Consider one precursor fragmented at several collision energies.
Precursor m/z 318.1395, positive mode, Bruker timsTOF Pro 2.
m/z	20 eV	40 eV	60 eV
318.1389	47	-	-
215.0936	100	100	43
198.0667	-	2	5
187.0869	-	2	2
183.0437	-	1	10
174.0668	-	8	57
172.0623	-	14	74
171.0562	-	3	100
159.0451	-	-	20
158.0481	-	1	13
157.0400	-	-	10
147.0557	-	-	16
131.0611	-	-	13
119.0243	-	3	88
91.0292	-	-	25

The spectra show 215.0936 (C11H11N4O+) as the strongest signal at low energy, with 171.0562 (C10H7N2O+) taking its place at high energy.
1. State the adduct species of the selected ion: [M+H]+
2. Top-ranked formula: C15H19N5OS
3. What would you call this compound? N-[6-(3,5-dimethyl-1H-pyrazol-1-yl)pyridin-3-yl]thiomorpholine-4-carboxamide
4. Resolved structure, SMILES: Cc1cc(C)n(-c2ccc(NC(=O)N3CCSCC3)cn2)n1
